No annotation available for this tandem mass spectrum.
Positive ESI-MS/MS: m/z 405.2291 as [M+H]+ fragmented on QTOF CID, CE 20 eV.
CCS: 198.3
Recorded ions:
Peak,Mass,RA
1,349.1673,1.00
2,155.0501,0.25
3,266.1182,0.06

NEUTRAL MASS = 404.2212
PRECURSOR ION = C24H29N4O2+
FRAGMENTS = 349.1673 C20H21N4O2+, 266.1182 C17H16NO2+, 155.0501 C11H7O+
NEUTRAL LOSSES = C4H8 (butene) to 349.1673
FORMULA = C24H28N4O2
RDBE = 13
GROUPS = amide, benzene ring, piperidine, pyrazole
SMILES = CC(C)(C)n1ccc(NC(=O)C2CCN(C(=O)c3cccc4ccccc34)CC2)n1
